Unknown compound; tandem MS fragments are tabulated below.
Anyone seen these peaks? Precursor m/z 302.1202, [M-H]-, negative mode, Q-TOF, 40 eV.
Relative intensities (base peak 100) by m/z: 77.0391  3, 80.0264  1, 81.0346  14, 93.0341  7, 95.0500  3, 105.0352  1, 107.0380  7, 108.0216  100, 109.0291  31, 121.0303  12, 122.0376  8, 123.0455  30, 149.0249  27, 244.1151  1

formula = C17H18FNO3
smiles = O=C(COc1ccccc1O)NCCCc1cccc(F)c1
